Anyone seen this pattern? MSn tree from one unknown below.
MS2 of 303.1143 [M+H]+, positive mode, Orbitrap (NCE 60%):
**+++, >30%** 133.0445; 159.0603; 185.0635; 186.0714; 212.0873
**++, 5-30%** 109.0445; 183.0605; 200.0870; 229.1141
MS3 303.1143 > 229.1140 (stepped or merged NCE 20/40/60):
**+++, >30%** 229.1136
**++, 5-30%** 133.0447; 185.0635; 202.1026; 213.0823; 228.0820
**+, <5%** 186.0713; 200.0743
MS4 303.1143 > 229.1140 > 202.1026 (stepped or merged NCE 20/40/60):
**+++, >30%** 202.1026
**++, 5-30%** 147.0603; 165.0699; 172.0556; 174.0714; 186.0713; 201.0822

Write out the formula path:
C16H16FN2O3+ -(C2H2O3)-> C14H14FN2+ -(CHN)-> C13H13FN+
Question: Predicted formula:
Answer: C16H15FN2O3
Question: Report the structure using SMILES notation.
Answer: O=C(NCCCc1cccc(F)c1)c1ccnc(C(=O)O)c1
